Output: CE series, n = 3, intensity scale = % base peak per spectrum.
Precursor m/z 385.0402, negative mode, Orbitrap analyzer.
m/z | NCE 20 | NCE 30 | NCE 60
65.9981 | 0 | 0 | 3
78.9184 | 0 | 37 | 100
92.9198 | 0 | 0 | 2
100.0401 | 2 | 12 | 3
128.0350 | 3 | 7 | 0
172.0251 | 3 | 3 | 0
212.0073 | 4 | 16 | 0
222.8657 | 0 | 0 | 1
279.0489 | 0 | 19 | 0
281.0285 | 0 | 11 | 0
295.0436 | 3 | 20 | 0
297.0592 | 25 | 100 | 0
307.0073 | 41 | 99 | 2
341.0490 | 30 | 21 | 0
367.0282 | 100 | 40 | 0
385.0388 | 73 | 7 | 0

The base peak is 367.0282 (C15H16BrN2O4-) when the collision energy is low and 78.9184 (Br-) when it is high.
So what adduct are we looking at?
[M-H]-
Note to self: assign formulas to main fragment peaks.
367.0282 C15H16BrN2O4-, 341.0490 C14H18BrN2O3-, 307.0073 C13H12BrN2O2-, 297.0592 C13H18BrN2O-, 295.0436 C13H16BrN2O-, 281.0285 C12H14BrN2O-, 279.0489 C13H16BrN2-, 212.0073 C9H11BrN-
What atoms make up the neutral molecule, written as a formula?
C15H19BrN2O5
Enter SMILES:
Cc1cc(C)c(NC(=O)CN(CC(=O)O)CC(=O)O)c(C)c1Br
Structure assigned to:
Mebrofenin
